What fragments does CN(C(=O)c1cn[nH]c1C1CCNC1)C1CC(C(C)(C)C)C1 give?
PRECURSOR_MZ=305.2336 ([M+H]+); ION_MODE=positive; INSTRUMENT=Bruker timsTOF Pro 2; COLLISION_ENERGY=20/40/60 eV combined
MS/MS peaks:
92.0499:76 107.0608:40 119.0609:203 135.0563:58 136.0516:38 142.1594:104 146.0718:133 147.0568:138 164.0823:681 305.2346:999
Ion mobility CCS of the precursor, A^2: 180.2
